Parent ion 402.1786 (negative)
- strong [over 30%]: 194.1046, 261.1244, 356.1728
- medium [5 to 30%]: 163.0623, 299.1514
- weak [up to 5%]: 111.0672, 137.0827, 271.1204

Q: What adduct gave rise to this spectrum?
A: [M+HCOO]-
Q: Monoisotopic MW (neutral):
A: 357.1801
Q: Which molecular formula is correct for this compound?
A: C18H23N5O3
Q: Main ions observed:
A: 356.1728 C18H22N5O3-; 299.1514 C16H19N4O2-; 261.1244 C14H17N2O3-; 194.1046 C8H12N5O-; 163.0623 C7H7N4O-
Q: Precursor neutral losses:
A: CH2O2 (formic acid from the adduct) to 356.1728
Q: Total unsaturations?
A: 10
Q: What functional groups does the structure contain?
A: amide; methoxy; benzene ring
Q: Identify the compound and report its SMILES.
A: CNC(=O)C1Cn2c(C)nnc2CN1C(=O)CCc1ccccc1OC
Q: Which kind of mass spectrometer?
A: Bruker timsTOF Pro 2
Q: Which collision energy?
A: 20 eV
Q: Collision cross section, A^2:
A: 190.3
